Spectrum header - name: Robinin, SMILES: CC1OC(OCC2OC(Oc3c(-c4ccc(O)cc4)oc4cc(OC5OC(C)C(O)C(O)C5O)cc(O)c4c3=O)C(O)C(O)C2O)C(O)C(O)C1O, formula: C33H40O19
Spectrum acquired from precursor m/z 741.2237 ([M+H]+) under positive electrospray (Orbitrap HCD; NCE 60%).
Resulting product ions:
(71.0487 7) C4H7O+|(85.0280 7) C4H5O2+|(287.0551 100) C15H11O6+
